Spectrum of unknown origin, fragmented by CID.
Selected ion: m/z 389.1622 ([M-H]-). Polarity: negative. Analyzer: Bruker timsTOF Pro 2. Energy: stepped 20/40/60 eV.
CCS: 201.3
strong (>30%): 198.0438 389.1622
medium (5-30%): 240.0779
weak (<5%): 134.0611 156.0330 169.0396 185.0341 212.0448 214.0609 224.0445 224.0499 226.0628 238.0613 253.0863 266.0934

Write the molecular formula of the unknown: C22H22N4O3
Substructures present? methoxy; tertiary amine; aniline nitrogen; benzene ring; piperazine; furan; pyrimidine
Structure, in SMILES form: COc1ccccc1N1CCN(Cc2nc3c(oc4ccccc43)c(=O)[nH]2)CC1
